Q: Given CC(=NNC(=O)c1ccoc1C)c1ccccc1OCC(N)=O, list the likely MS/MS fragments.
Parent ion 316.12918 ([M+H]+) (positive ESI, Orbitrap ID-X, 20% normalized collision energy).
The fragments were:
316.12936 34 C16H18N3O4+
299.10336 5 C16H15N2O4+
298.11899 3 C16H16N3O3+
271.10812 7 C15H15N2O3+
191.08153 7 C10H11N2O2+
190.09764 3 C10H12N3O+
176.07069 52 C10H10NO2+
149.07092 13 C8H9N2O+
141.06583 21
134.05998 3 C8H8NO+
133.06474 100 C9H9O+
109.02829 88 C6H5O2+
